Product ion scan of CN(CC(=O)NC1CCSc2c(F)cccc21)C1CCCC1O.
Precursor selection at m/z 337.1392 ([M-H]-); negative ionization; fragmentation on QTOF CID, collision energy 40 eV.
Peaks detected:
{127.0027, 23%} (C6H4FS-) / {127.0104, 4%} / {151.9972, 5%} (C7H3FNS-) / {154.0131, 100%} (C7H5FNS-) / {182.0446, 50%} (C9H9FNS-) / {309.1078, 21%} (C15H18FN2O2S-) / {309.1188, 4%} (C16H20FNO2S-)
CCS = 178.3
